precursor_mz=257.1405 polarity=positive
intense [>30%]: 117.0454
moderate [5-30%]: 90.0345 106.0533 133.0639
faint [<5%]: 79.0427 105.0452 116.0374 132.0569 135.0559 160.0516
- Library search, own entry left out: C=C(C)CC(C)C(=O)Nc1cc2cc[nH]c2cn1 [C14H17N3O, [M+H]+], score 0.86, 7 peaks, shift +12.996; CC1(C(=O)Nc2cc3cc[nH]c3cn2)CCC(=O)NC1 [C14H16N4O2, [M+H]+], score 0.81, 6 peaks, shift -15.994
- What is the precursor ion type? [M+H]+
- Which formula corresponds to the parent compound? C14H16N4O
- For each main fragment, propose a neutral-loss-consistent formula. 117.0454 C7H5N2+, 106.0533 C6H6N2+, 90.0345 C6H4N+
- If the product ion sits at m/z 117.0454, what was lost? C7H12N2O
- Output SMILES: c1cc2cc(NC(=O)C(C#N)(CC)CC)ncc2[nH]1
- Instrument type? Bruker timsTOF Pro 2
- CE: 60 eV
- Collision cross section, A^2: 163.4
